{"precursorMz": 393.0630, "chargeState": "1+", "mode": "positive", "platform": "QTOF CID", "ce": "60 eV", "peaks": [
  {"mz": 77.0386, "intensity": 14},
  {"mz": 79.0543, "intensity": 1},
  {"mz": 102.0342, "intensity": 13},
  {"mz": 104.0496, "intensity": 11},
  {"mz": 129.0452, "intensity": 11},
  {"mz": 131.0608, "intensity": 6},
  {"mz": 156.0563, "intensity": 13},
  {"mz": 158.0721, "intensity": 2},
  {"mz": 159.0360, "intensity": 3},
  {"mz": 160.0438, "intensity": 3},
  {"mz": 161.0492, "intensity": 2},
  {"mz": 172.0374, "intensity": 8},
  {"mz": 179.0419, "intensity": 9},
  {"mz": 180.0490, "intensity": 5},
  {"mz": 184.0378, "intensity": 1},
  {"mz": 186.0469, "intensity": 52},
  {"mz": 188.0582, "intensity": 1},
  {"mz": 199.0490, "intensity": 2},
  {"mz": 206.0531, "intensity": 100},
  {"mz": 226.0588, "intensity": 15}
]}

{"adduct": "[M+H]+", "formula": "C17H11F3N4O2S", "groups": "aniline nitrogen; nitrile; sulfonamide; benzene ring; pyrazole; trifluoromethyl", "smiles": "N#Cc1cccc(S(=O)(=O)Nc2cnn(-c3ccccc3)c2C(F)(F)F)c1"}
